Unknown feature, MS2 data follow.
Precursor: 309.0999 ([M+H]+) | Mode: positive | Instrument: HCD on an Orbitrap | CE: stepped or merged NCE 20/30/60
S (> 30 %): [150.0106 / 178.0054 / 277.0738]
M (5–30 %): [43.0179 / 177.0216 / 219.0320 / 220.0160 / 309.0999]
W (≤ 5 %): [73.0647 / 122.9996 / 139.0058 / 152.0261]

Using [M+H]+, the arithmetic 309.0999 - 1.0073 gives 308.0926 Da for M.
Mass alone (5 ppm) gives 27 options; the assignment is C15H17ClN2O3, error -0.5 ppm, RDBE 8.
Explaining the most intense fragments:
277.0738 C14H14ClN2O2+, loss of methanol (CH4O)
220.0160 C11H7ClNO2+, loss of C4H11NO
219.0320 C11H8ClN2O+, loss of C4H10O2
178.0054 C9H5ClNO+, loss of C6H13NO2
177.0216 C9H6ClN2+, loss of C6H12O3
150.0106 C8H5ClN+, loss of C7H13NO3
43.0179 C2H3O+, loss of C13H15ClN2O2
Substructures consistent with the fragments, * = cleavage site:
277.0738 *CC(C)NC(=O)c1c(-c2ccccc2Cl)noc1C
220.0160 *C(=O)c1c(-c2ccccc2Cl)noc1C
178.0054 *c1onc(-c2ccccc2Cl)c1*
We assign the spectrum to 3-(2-chlorophenyl)-N-(1-methoxypropan-2-yl)-5-methyl-1,2-oxazole-4-carboxamide, formula C15H17ClN2O3, SMILES COCC(C)NC(=O)c1c(-c2ccccc2Cl)noc1C.
